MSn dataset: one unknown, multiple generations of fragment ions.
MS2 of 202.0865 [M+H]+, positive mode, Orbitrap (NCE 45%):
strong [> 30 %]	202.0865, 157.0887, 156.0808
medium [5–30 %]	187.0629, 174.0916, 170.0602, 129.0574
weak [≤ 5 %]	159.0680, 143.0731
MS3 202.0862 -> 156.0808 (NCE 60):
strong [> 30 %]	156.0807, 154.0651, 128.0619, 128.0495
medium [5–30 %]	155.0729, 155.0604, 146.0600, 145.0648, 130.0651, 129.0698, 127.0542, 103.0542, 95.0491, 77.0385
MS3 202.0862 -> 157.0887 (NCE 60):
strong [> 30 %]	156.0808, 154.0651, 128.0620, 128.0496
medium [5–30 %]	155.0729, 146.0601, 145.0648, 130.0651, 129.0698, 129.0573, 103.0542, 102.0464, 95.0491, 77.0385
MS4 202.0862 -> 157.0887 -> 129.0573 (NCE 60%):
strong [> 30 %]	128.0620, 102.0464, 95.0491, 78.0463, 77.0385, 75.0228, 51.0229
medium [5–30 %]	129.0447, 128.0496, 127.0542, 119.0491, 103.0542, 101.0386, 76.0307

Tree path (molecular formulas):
C12H12NO2+ -(CH2O2)-> C11H10N+
C12H12NO2+ -(CHO2)-> C11H11N+ -(C2H4)-> C9H7N+
formula: C12H11NO2
name: 2-(quinolin-3-yl)propanoic acid
smiles: CC(C(=O)O)c1cnc2ccccc2c1
